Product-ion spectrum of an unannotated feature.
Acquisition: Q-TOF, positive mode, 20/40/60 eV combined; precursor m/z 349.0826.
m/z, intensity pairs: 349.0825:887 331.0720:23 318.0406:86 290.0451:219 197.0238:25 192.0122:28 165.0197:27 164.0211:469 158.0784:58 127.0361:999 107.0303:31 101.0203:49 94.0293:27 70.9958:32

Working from [M+H]+: M = 349.0826 - 1.0073 = 348.0753 Da.
Formula: C17H14F2N2O2S, +2.6 ppm, RDBE 11 (one of 118 candidates at 10 ppm).
Assigned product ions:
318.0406 C16H10F2NO2S+, loss of methylamine (CH5N)
158.0784 C8H10F2N+, loss of C9H5NO2S
127.0361 C7H5F2+, loss of C10H10N2O2S
Annotated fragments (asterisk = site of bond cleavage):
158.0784 *N(C)Cc1ccc(F)c(F)c1
127.0361 *Cc1ccc(F)c(F)c1
These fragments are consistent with N-[(3,4-difluorophenyl)methyl]-2-[2-(furan-3-yl)-1,3-thiazol-4-yl]-N-methylacetamide, C17H14F2N2O2S (CN(Cc1ccc(F)c(F)c1)C(=O)Cc1csc(-c2ccoc2)n1).
